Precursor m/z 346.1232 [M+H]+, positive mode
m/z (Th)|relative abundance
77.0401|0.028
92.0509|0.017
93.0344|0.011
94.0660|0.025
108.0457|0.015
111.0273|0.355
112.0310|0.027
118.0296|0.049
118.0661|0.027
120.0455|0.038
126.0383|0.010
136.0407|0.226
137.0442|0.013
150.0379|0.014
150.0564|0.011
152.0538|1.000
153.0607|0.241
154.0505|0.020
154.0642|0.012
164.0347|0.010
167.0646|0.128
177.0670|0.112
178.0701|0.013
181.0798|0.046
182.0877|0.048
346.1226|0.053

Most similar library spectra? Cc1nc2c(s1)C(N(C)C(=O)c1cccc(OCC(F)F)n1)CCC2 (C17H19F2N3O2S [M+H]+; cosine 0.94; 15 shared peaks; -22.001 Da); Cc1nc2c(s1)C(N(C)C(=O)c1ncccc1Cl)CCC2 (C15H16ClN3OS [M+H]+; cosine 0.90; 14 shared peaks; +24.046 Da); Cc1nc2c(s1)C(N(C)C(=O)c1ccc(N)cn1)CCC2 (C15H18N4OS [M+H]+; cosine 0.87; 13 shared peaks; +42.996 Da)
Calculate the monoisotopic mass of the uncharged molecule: 345.1147
Formula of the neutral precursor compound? C17H19N3O3S
Functional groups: carboxylic acid, amide, pyridine, thiazole
Structure, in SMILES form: Cc1nc2c(s1)C(N(C)C(=O)c1ccc(C(=O)O)c(C)n1)CCC2
Instrument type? Bruker timsTOF Pro 2
Energy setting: 40 eV
CCS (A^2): 185.5
